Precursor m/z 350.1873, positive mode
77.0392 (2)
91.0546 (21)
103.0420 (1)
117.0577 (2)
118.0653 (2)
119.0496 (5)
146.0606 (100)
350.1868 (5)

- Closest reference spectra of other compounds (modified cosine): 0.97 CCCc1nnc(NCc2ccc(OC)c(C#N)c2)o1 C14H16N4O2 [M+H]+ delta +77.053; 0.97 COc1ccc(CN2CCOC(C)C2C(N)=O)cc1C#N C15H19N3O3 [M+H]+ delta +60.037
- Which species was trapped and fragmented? [M+H]+
- Exact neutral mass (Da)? 349.1790
- Which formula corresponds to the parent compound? C21H23N3O2
- Functional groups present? amide, methoxy, secondary amine, nitrile, benzene ring, pyrrolidine
- Substance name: 2-methoxy-5-({[1-(2-phenylacetyl)pyrrolidin-3-yl]amino}methyl)benzonitrile
- Structure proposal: COc1ccc(CNC2CCN(C(=O)Cc3ccccc3)C2)cc1C#N
- Instrument: Bruker timsTOF Pro 2
- Which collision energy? stepped 20/40/60 eV
- Collision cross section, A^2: 181.6
